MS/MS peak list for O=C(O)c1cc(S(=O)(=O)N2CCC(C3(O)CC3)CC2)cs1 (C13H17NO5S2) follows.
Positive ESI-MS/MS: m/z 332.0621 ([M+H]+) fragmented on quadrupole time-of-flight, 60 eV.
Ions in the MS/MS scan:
- Major [> 30 %]: 82.065 [C5H8N+]	82.995 [C4H3S+]	84.081 [C5H10N+]	93.058 [C6H7N+]	94.065 [C6H8N+]	122.097 [C8H12N+]
- Moderate [5–30 %]: 80.050 [C5H6N+]	112.076 [C6H10NO+]
CCS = 170.5
